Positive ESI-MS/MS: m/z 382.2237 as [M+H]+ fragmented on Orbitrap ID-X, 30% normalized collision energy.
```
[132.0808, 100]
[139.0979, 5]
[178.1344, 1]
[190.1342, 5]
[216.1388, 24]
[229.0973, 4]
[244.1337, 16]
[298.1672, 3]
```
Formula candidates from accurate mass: C21H27N5O2 (-0.1 ppm), C13H31N7O4S (+1.6 ppm), C16H28ClN9 (+2.1 ppm), C20H31NO6 (+3.4 ppm), C19H32N3O3P (-4.5 ppm); 18 CHNOPSFCl formulas within 5 ppm
Predicted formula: C21H27N5O2
Groups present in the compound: amide, benzene ring
Output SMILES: N1(C(=O)C2Cc3ccccc3CN2C(=O)CC(C)C)CCn2c(C)nnc2C1
